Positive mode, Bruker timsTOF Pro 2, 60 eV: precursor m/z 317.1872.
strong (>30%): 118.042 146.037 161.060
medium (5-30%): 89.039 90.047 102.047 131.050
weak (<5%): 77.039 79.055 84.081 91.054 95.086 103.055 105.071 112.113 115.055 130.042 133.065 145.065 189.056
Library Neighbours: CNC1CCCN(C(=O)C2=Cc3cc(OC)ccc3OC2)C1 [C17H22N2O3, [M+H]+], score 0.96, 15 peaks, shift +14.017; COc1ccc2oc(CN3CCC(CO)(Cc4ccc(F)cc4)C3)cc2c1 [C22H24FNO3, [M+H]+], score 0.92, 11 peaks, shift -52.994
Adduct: [M+H]+
Candidate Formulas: C13H27F3N2OS (+1.0 ppm), C18H24N2O3 (+3.9 ppm), C8H22F2N8O3 (+5.2 ppm), C18H27ClF2 (+9.5 ppm); 26 CHNOPSFCl formulas within 10 ppm
Formula: C18H24N2O3
Precursor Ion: C18H25N2O3+
Smiles: COc1ccc2c(c1)C=C(C(=O)N1CCCCC1C(C)N)CO2
Name: 1-[1-(6-methoxy-2H-chromene-3-carbonyl)piperidin-2-yl]ethan-1-amine
